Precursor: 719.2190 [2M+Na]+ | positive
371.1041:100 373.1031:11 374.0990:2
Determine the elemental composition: C17H20N2O4S
MS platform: Bruker timsTOF Pro 2
Energy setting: 40 eV
Collision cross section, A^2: 273.0
